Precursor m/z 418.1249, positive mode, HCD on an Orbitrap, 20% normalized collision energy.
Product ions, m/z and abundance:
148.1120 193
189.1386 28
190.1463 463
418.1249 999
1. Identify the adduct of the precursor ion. [M+H]+
2. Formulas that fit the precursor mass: C20H23N3O3S2 (-1.1 ppm), C20H20F5NOS (-2.3 ppm), C22H18F3NO4 (-2.8 ppm); 94 CHNOPSFCl formulas within 5 ppm
3. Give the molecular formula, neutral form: C20H23N3O3S2
4. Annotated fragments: 190.1463 C12H18N2+, 148.1120 C10H14N+
5. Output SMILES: Cc1ccc(N2CCN(S(=O)(=O)c3cc(-c4cc(C)no4)cs3)CC2)c(C)c1
6. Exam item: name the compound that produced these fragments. 1-(2,4-DIMETHYLPHENYL)-4-{[4-(3-METHYL-1,2-OXAZOL-5-YL)THIOPHEN-2-YL]SULFONYL}PIPERAZINE
